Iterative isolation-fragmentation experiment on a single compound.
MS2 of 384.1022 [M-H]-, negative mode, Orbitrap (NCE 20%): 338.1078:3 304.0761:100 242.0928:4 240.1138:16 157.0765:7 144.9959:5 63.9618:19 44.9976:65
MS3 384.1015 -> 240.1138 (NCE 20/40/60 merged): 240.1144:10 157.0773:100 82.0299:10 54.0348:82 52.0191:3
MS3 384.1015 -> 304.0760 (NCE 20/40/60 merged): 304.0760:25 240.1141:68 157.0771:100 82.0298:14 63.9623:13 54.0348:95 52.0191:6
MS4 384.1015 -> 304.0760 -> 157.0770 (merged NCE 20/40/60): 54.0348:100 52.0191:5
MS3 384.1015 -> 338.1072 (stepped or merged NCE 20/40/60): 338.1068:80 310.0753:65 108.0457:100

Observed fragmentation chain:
C19H18N3O4S- -(C5H4O3S)-> C14H14N3O-
C19H18N3O4S- -(C5H4O)-> C14H14N3O3S- -(C4H5NO3S)-> C10H9N2-
C19H18N3O4S- -(NO2)-> C19H18N2O2S-
Question: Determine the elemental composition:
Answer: C19H19N3O4S
Question: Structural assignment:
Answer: Cn1nc(-c2ccccc2)cc1C(=O)N1CC(S(=O)(=O)Cc2ccco2)C1
